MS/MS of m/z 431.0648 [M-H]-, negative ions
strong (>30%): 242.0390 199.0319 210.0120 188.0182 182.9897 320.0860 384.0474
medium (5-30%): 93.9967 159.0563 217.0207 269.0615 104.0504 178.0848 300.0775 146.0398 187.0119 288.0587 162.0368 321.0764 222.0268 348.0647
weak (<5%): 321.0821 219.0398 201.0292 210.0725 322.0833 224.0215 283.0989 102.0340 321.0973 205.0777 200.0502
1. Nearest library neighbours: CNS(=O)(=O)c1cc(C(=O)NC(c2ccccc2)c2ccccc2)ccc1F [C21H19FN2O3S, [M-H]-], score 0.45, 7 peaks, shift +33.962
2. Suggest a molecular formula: C18H19ClF2N2O4S
3. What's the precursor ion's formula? C18H18ClF2N2O4S-
4. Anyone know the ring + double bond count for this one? 9
5. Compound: N-[(2-chloro-4-fluorophenyl)methyl]-4-fluoro-N-(2-methoxyethyl)-3-(methylsulfamoyl)benzamide
6. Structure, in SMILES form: CNS(=O)(=O)c1cc(C(=O)N(CCOC)Cc2ccc(F)cc2Cl)ccc1F
7. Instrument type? Bruker timsTOF Pro 2
8. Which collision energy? 40 eV
9. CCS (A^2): 194.6
